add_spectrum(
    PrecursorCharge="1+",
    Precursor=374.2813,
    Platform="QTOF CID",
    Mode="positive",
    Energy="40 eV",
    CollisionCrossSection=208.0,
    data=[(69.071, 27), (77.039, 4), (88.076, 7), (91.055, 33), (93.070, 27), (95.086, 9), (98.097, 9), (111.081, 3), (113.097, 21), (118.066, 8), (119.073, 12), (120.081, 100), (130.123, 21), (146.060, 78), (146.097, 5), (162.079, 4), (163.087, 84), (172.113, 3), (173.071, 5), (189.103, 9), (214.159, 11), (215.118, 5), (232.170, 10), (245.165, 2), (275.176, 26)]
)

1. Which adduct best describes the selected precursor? [M+H]+
2. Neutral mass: 373.2729
3. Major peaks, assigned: 163.087 C9H11N2O+; 146.060 C9H8NO+; 120.081 C8H10N+
4. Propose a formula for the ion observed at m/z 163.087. C9H11N2O+
5. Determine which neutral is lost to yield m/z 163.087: C13H25NO
6. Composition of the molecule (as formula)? C22H35N3O2
7. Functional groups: tertiary amine; urea; benzene ring; piperidine
8. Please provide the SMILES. CC1CCCCN1Cc1ccc(CNC(=O)NC2CC(C)OC(C)C2)cc1
